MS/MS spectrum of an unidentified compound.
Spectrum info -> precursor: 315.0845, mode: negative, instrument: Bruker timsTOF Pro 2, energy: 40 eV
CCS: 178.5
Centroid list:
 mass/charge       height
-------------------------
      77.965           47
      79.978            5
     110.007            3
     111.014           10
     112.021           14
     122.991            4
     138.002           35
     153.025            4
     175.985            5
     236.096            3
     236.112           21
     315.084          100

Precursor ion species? [M-H]-
Top-ranked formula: C13H20N2O3S2
Report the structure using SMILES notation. CCC1(C)CCN(C(=O)c2sc(S(N)(=O)=O)cc2C)C1
